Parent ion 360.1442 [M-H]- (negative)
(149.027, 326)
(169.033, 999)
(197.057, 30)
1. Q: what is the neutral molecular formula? C18H18F3N5
2. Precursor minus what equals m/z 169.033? C12H14FN
3. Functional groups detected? benzene ring; aryl fluoride
4. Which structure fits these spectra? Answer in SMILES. Fc1ccc(C2(CNc3ccc4nnc(C(F)F)n4n3)CCCC2)cc1
5. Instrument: Bruker timsTOF Pro 2
6. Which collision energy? 40 eV
7. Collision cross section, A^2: 189.6
